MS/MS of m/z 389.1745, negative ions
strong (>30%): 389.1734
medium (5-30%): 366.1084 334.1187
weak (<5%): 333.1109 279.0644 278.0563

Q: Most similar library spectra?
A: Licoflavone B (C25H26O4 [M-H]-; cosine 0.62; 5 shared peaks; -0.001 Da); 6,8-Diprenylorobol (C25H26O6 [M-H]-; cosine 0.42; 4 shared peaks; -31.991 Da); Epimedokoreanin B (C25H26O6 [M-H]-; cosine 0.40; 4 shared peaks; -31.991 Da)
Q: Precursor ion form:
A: [M-H]-
Q: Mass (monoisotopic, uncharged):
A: 390.1831
Q: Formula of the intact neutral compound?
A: C25H26O4
Q: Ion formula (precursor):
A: C25H25O4-
Q: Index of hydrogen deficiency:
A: 13
Q: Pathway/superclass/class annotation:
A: Shikimates and Phenylpropanoids > Isoflavonoids
Q: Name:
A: Erysubin f
Q: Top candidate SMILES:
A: CC(C)=CCc1cc(-c2coc3c(CC=C(C)C)c(O)ccc3c2=O)ccc1O
Q: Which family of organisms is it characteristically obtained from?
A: Fabaceae
Q: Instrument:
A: Orbitrap ID-X
Q: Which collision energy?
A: stepped or merged NCE 20/45/60
